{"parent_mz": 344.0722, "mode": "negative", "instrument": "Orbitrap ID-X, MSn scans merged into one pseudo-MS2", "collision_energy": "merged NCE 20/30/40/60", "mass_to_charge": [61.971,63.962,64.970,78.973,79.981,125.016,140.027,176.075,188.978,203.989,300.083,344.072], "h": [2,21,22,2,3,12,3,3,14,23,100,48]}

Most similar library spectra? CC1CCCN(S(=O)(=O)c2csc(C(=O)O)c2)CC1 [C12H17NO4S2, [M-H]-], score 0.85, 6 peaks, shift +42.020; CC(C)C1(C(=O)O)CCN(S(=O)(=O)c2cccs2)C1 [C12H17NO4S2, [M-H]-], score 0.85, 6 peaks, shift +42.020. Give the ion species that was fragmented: [M-H]-. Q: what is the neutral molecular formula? C15H20ClNO4S. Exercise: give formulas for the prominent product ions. 300.083 C14H19ClNO2S-, 203.989 C7H7ClNO2S-, 188.978 C7H6ClO2S-, 64.970 HO2S-, 63.962 O2S-. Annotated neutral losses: CO2 (carbon dioxide) to 300.083. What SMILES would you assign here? Cc1ccc(Cl)cc1S(=O)(=O)N1CCCC(CCC(=O)O)C1.
